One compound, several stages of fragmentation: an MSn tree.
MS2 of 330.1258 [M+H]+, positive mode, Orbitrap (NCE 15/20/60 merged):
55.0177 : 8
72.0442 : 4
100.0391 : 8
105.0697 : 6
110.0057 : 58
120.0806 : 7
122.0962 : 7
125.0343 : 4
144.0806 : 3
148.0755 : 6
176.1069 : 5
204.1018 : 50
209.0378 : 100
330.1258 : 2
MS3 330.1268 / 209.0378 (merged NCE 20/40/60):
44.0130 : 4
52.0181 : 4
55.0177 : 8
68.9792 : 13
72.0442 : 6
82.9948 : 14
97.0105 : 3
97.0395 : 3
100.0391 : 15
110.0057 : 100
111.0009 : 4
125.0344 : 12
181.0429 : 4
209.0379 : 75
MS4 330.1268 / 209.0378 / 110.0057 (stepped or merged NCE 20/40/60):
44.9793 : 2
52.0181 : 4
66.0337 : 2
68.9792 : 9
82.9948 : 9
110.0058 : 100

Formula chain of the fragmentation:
C17H20N3O2S+, minus C8H11N gives C9H9N2O2S+, minus C4H5NO2 gives C5H4NS+
1. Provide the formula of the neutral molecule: C17H19N3O2S
2. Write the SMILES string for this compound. Cc1ccc(NC(=O)CCC(=O)NN=Cc2cccs2)cc1C
